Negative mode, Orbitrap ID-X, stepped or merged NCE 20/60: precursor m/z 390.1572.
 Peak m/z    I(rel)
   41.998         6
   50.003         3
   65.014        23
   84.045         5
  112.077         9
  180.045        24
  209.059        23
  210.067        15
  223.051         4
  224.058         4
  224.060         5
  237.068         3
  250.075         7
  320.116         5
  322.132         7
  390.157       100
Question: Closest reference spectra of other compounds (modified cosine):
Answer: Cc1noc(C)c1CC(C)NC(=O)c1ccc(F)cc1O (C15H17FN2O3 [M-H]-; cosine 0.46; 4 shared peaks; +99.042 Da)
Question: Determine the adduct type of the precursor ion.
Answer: [M-H]-
Question: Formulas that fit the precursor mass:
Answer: C21H21N5O3 (+0.1 ppm), C18H30FNO3S2 (-1.6 ppm), C14H27F2NO9 (-2.3 ppm), C17H30Cl2F3NO (-3.0 ppm), C21H24ClF2N3 (+4.6 ppm); 49 CHNOPSFCl formulas within 5 ppm
Question: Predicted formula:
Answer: C21H21N5O3
Question: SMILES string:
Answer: O=C(c1cc2nc(-c3ccccc3)cc(=O)n2[nH]1)N1CCN(C(=O)C2CC2)CC1
Question: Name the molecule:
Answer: 2-(4-cyclopropanecarbonylpiperazine-1-carbonyl)-5-phenyl-4H,7H-pyrazolo[1,5-a]pyrimidin-7-one
